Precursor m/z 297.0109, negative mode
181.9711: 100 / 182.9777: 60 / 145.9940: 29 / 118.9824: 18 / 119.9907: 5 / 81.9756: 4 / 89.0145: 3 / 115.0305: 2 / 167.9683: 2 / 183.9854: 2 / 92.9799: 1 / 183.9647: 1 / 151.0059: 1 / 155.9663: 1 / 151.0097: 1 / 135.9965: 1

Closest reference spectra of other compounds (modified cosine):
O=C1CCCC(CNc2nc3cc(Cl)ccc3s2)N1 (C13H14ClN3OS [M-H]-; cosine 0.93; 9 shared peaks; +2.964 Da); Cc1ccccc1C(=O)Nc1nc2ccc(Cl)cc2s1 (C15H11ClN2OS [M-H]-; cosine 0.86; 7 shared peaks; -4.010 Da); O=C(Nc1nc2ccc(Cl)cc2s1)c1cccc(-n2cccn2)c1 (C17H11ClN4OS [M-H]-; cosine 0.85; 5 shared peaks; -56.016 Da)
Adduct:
[M-H]-
What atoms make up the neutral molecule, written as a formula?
C12H11ClN2O3S
What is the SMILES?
O=C(Nc1nc2cc(Cl)ccc2s1)C1COCCO1
Instrument:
Bruker timsTOF Pro 2
Which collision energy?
60 eV
Collision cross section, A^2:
166.0
